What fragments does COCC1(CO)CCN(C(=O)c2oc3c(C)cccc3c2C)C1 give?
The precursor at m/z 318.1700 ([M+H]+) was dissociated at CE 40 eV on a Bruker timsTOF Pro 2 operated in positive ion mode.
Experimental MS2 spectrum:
<pre>
#1 91.055 / 22
#2 115.055 / 67
#3 117.070 / 86
#4 173.060 / 999
</pre>
Collision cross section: 175.1
